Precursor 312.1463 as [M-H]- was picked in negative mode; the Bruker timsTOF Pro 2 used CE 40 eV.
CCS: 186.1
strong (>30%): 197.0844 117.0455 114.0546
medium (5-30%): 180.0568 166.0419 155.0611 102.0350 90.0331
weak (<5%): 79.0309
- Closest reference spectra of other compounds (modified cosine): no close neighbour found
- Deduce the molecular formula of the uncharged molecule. C16H19N5O2
- Major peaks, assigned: 197.0844 C11H9N4-, 180.0568 C11H6N3-, 166.0419 C10H4N3-, 114.0546 C5H8NO2-, 102.0350 C7H4N-
- Can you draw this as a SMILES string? CCC(CO)NC(=O)Nc1cc(C)n(-c2cccc(C#N)c2)n1
